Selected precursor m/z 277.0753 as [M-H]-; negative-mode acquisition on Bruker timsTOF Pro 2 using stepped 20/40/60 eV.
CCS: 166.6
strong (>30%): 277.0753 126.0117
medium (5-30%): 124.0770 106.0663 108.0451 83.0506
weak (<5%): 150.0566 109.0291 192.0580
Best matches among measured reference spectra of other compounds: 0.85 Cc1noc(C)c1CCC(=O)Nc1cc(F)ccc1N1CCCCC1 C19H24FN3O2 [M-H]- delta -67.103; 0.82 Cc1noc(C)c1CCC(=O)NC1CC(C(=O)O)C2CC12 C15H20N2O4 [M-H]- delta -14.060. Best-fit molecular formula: C14H15ClN2O2. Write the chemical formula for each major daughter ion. 150.0566 C8H8NO2-; 126.0117 C6H5ClN-; 124.0770 C7H10NO-; 108.0451 C6H6NO-; 106.0663 C7H8N-. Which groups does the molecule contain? amide, benzene ring, aryl chloride. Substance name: N-(4-chlorophenyl)-3-(3,5-dimethyl-1,2-oxazol-4-yl)propanamide. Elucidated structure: c1(NC(=O)CCc2c(C)noc2C)ccc(Cl)cc1.
